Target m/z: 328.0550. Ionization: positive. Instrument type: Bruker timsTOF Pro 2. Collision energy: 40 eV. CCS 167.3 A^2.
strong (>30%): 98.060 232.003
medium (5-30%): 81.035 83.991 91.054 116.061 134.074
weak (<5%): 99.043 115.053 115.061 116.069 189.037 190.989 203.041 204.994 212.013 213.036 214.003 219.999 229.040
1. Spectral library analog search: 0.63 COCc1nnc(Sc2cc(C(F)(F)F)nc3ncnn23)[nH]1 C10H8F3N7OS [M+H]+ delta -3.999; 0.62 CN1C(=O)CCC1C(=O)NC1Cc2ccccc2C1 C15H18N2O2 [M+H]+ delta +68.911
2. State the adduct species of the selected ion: [M+H]+
3. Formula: C14H18BrNO3
4. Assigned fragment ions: 116.069 C5H10NO2+; 116.061 C9H8+; 98.060 C5H8NO+
5. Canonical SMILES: c1(Br)cccc(C(C)(CO)NC(=O)C2CC(O)C2)c1
